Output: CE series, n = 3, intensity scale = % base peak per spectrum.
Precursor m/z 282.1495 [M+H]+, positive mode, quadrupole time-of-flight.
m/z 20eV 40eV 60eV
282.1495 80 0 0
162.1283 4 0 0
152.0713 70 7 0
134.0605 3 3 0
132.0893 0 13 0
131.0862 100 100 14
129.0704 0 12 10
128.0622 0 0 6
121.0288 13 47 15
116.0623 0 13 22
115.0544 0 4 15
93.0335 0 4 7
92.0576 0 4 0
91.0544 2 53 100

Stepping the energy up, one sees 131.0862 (C10H11+) lose its lead to 91.0544 (C7H7+).
FRAGMENTS	152.0713 C8H10NO2+; 131.0862 C10H11+; 129.0704 C10H9+; 121.0288 C7H5O2+; 116.0623 C9H8+; 115.0544 C9H7+; 91.0544 C7H7+
FORMULA	C18H19NO2
SMILES	CN(C(=O)c1ccccc1O)C1CCc2ccccc2C1
